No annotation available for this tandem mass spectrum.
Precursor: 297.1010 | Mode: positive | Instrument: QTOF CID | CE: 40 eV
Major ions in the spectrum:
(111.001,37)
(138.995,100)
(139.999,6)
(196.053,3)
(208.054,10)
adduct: [M+H]+
neutral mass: 296.0928
precursor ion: C14H18ClN2O3+
fragments: 208.054 C11H11ClNO+, 196.053 C10H11ClNO+, 138.995 C7H4ClO+, 111.001 C6H4Cl+
formula: C14H17ClN2O3
rdbe: 7
groups: carboxylic acid; amide; tertiary amine; benzene ring; aryl chloride
smiles: O=C(c1cccc(Cl)c1)N1CCCN(CC(=O)O)CC1
